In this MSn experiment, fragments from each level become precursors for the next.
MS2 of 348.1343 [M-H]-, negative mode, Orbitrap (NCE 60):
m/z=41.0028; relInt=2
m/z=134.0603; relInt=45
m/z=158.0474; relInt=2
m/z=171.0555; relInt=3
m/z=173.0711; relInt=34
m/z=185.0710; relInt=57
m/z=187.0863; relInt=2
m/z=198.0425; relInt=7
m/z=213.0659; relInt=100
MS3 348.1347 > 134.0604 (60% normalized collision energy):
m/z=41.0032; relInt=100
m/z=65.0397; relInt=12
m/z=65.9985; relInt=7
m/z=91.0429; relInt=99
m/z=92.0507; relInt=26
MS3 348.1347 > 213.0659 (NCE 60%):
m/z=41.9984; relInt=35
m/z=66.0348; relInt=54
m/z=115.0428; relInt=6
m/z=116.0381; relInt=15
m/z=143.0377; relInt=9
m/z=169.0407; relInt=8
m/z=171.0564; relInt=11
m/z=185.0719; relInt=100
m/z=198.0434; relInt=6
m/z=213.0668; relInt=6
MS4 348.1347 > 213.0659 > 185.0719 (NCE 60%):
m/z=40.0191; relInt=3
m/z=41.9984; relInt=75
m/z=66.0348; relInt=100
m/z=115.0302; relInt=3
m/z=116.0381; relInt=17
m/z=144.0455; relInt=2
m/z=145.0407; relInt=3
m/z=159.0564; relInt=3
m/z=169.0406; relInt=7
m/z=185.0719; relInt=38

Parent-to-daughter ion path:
C20H18N3O3- -(C12H10N2O2)-> C8H8NO-
C20H18N3O3- -(C8H9NO)-> C12H9N2O2- -(CO)-> C11H9N2O-
Q: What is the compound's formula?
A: C20H19N3O3
Q: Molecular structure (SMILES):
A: CCc1nc(OCC(=O)Nc2cccc(C(C)=O)c2)c2ccccc2n1
